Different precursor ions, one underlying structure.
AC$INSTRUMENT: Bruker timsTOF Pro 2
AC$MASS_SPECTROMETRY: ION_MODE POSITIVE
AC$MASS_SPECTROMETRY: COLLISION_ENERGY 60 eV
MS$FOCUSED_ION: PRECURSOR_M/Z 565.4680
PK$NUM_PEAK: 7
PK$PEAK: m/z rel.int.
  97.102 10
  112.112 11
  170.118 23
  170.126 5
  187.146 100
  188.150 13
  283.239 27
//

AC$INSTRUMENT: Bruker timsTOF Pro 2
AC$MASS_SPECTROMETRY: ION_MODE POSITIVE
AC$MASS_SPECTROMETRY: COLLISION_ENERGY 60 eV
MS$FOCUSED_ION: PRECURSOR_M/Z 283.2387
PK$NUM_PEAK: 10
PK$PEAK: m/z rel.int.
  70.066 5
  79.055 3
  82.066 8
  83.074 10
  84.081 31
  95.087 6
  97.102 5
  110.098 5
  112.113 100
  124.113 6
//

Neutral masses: 282.2304 from 565.4680 as [2M+H]+, 282.2314 from 283.2387 as [M+H]+.
Q: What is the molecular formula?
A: C16H30N2O2
Q: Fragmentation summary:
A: from the [2M+H]+ precursor, 283.239 C16H31N2O2+; 187.146 C9H19N2O2+; 170.118 C9H16NO2+; 112.112 C7H14N+; 97.102 C7H13+
Q: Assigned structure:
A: CC(N)C1CCCN(C(=O)COC2CCCCC2C)C1
